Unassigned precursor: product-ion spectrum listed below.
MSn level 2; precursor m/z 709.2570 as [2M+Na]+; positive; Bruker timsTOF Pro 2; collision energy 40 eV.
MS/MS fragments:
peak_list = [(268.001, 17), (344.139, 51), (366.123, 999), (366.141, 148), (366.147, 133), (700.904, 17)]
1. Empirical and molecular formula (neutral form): C18H18FN3O3
2. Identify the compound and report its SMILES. O=C(O)C1CC12CCN(C(=O)c1c[nH]nc1-c1ccc(F)cc1)CC2
3. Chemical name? 6-[3-(4-fluorophenyl)-1H-pyrazole-4-carbonyl]-6-azaspiro[2.5]octane-1-carboxylic acid
